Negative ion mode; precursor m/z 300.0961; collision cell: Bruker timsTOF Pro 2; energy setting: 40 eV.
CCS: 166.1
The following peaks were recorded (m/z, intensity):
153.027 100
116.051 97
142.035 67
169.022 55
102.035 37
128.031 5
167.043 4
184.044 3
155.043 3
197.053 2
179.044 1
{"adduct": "[M-H]-", "formula": "C16H13F2N3O", "fragments": "169.022 C7H3F2N2O-, 153.027 C7H3F2N2-, 142.035 C6H4F2N2-, 116.051 C8H6N-, 102.035 C7H4N-", "groups": "amide, aniline nitrogen, nitrile, benzene ring, aryl fluoride", "smiles": "CC(=O)Nc1cc(F)c(F)cc1NCc1ccccc1C#N"}
